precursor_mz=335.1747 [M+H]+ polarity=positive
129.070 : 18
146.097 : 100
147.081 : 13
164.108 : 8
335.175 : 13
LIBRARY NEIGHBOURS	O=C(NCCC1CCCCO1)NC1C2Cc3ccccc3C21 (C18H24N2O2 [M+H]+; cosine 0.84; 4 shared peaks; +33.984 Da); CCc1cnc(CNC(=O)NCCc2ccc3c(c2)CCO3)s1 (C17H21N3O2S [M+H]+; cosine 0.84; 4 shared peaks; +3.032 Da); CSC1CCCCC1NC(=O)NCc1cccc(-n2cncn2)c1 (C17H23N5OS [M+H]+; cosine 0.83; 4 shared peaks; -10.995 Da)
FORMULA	C21H22N2O2
FRAGMENTS	164.108 C10H14NO+, 147.081 C10H11O+, 146.097 C10H12N+, 129.070 C10H9+
SMILES	CC(NC(=O)NC1C2Cc3ccccc3C21)C1COc2ccccc21
INSTRUMENT	Bruker timsTOF Pro 2
COLLISION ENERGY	20 eV
CCS	177.2
